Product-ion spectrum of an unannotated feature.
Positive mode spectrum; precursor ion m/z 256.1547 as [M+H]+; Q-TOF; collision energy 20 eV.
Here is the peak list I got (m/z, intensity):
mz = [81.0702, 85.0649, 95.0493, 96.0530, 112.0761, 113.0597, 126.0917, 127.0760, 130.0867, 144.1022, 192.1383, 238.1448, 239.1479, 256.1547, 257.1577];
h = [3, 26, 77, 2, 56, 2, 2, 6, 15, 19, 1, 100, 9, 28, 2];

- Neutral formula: C13H21NO4
- Resolved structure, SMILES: O=C(CC1CCCCO1)NC1CCCC1C(=O)O
